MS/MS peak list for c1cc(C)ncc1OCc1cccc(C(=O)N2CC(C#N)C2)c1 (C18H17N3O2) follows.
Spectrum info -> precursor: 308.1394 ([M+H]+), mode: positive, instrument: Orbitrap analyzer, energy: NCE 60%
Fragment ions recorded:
- BIG PEAKS, 30-100%: 90.046 [C7H6+], 91.054 [C7H7+], 118.041, 119.049 [C8H7O+]
- MID-SIZE PEAKS, 5-30%: 65.038, 66.046, 81.057 [C5H7N+], 118.065 [C8H8N+]
